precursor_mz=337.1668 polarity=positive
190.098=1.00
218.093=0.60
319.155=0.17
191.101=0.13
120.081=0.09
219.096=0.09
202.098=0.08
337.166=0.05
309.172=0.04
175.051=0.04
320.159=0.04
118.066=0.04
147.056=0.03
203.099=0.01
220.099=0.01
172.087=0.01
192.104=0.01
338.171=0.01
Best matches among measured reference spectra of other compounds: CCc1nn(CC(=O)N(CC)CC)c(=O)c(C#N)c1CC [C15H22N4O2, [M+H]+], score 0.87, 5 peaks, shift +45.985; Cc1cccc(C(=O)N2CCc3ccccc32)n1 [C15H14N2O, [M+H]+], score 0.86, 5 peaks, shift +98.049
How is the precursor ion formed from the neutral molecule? [M+H]+
Deduce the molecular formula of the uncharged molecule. C19H20N4O2
What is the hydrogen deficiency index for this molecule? 12
Moieties: amide; lactam; benzene ring; pyridine; piperazine
Connectivity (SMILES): CC1CN(c2ncccc2C(=O)N2CCc3ccccc32)CC(=O)N1
Which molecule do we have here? 4-[3-(2,3-dihydro-1H-indole-1-carbonyl)pyridin-2-yl]-6-methylpiperazin-2-one
Instrument: Bruker timsTOF Pro 2
CE: 20 eV
CCS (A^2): 180.2
